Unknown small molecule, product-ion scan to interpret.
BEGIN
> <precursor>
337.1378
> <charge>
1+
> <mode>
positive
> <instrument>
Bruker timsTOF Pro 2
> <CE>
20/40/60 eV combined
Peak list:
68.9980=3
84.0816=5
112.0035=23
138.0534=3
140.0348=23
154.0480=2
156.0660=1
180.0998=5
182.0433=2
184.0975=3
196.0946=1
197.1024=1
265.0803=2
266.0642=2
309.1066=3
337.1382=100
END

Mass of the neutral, [M+H]+ basis: 337.1378 - 1.0073 = 336.1305 Da
65 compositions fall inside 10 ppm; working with C14H19F3N2O4 (+2.5 ppm; RDBE 5).
Which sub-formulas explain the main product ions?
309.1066 C12H16F3N2O4+, loss of ethylene (C2H4)
180.0998 C8H13F3N+, loss of C6H7NO4
140.0348 C6H6NO3+, loss of C8H14F3NO
112.0035 C4H2NO3+, loss of C10H18F3NO
84.0816 C5H10N+, loss of C9H10F3NO4
Putative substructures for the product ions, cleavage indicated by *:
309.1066 *Oc1cc(C(=O)N2CC(C)(C)OC(C)(C(F)(F)F)C2)on1
140.0348 *C(=O)c1cc(OCC)no1
112.0035 *Oc1cc(C(*)=O)on1
Match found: C14H19F3N2O4 / CCOc1cc(C(=O)N2CC(C)(C)OC(C)(C(F)(F)F)C2)on1
